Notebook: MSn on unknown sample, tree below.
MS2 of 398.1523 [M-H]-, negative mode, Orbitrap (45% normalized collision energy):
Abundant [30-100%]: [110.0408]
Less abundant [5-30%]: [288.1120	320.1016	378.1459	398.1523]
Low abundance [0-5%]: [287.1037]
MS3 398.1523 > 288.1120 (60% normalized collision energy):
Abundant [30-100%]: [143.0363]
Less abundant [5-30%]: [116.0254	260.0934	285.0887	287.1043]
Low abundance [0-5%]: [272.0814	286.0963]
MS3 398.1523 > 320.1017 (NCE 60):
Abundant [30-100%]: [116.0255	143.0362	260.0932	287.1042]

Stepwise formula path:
C22H17FN7- -(C6H5FN)-> C16H12N6-
Formula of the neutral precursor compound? C22H18FN7. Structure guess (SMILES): Cc1cccc(-c2[nH]c(CNc3ccccc3F)nc2-c2ccc3ncnn3c2)n1. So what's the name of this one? vactosertib.
